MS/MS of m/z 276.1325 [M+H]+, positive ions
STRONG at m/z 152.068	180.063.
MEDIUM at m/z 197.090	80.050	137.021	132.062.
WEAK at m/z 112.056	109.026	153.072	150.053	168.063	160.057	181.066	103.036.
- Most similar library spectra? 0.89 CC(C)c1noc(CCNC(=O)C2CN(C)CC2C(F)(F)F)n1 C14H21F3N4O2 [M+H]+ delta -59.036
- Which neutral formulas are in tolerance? C12H16F3N3O (+2.5 ppm), C8H18N7O2P (-2.7 ppm), C11H21ClF3NO (-4.2 ppm), C10H21N5S2 (+5.0 ppm), C9H17N5O5 (+8.2 ppm); 16 CHNOPSFCl formulas within 10 ppm
- Predicted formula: C12H16F3N3O
- Parent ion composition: C12H17F3N3O+
- Exercise: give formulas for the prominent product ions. 197.090 C7H12F3N2O+; 180.063 C7H9F3NO+; 152.068 C6H9F3N+; 137.021 C5H4F3O+; 80.050 C5H6N+
- What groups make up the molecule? amide, tertiary amine, pyrrolidine, trifluoromethyl
- SMILES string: CN1CC(C(=O)NCc2ccc[nH]2)C(C(F)(F)F)C1
- Substance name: (3S,4S)-1-methyl-N-[(1H-pyrrol-2-yl)methyl]-4-(trifluoromethyl)pyrrolidine-3-carboxamide
- MS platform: Bruker timsTOF Pro 2
- Collision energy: 40 eV
- CCS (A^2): 160.1
